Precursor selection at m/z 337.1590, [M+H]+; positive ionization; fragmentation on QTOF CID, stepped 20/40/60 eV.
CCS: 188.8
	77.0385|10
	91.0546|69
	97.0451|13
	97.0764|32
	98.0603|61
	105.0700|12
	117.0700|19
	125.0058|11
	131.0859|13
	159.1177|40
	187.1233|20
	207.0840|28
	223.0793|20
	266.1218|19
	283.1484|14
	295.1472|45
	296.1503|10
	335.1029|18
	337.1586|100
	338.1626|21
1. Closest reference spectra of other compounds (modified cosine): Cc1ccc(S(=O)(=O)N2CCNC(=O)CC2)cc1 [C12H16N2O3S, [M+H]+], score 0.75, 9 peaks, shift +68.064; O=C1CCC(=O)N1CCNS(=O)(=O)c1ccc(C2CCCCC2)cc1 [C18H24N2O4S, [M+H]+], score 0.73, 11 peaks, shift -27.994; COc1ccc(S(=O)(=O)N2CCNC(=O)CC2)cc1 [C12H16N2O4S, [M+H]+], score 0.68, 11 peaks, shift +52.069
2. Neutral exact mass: 336.1508
3. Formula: C17H24N2O3S
4. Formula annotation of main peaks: 295.1472 C15H23N2O2S+; 266.1218 C14H20NO2S+; 223.0793 C12H15O2S+; 207.0840 C12H15OS+; 159.1177 C12H15+; 98.0603 C5H8NO+; 97.0764 C5H9N2+; 91.0546 C7H7+
5. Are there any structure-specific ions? 91.0546 = benzyl/tropylium
6. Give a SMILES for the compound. O=C1CCN(S(=O)(=O)c2ccc(C3CCCCC3)cc2)CCN1
